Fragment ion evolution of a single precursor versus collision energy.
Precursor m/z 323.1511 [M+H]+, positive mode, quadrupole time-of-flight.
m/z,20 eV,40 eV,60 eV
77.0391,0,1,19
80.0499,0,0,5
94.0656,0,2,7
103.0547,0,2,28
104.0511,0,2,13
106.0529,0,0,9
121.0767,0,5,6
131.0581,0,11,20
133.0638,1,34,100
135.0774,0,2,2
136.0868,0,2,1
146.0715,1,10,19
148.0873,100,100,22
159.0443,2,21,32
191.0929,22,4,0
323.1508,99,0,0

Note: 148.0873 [C8H10N3+] is the top peak at low CE, replaced by 133.0638 [C9H9O+] once the energy is high.
Question: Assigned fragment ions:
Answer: 191.0929 C9H11N4O+, 159.0443 C10H7O2+, 148.0873 C8H10N3+, 146.0715 C8H8N3+, 133.0638 C9H9O+, 104.0511 C7H6N+, 103.0547 C8H7+, 77.0391 C6H5+
Question: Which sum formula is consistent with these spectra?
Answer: C18H18N4O2
Question: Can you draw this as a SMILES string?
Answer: C1CC(c2ccc(N)nn2)N(C(=O)c2oc3ccccc3c2C)C1
